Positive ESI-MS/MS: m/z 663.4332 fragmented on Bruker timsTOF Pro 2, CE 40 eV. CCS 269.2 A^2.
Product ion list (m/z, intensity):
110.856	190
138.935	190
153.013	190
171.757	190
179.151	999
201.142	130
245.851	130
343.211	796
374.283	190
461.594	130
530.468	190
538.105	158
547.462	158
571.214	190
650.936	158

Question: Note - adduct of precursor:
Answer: [2M+Na]+
Question: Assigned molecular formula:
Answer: C17H28N4O2
Question: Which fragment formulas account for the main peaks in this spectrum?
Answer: 343.211 C17H28N4NaO2+; 179.151 C9H20N2Na+
Question: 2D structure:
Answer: CCOc1ncccc1NC(=O)NC1CC(C)(C)NC(C)(C)C1
